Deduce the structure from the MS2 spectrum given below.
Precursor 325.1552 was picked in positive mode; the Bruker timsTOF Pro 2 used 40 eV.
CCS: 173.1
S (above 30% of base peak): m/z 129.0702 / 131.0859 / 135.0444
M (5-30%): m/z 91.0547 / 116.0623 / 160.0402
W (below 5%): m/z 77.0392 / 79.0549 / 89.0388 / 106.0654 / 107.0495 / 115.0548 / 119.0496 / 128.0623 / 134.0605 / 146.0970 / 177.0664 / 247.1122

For [M+H]+ the neutral molecule weighs 325.1552 - 1.0073 = 324.1479.
Note: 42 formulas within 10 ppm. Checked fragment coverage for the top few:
C19H20N2O3 +1.6 ppm, 100%
C16H21FN2O4 -1.9 ppm, 100%
C14H21ClN6O +4.3 ppm, 100%
C13H21N6O2P +4.8 ppm, 100%
Equal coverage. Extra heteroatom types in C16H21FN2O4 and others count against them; C19H20N2O3 stands (+1.6 ppm, RDBE 11).
Fragment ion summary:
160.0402 C9H6NO2+, loss of C10H15NO
135.0444 C8H7O2+, loss of C11H14N2O
131.0859 C10H11+, loss of C9H10N2O3
129.0702 C10H9+, loss of C9H12N2O3
119.0496 C8H7O+, loss of C11H14N2O2
116.0623 C9H8+, loss of C10H13N2O3
91.0547 C7H7+, loss of C12H14N2O3; benzyl/tropylium
Verdict: 3-[({[(2,3-dihydro-1H-inden-1-yl)methyl]carbamoyl}amino)methyl]benzoic acid, formula C19H20N2O3, SMILES O=C(NCc1cccc(C(=O)O)c1)NCC1CCc2ccccc21.
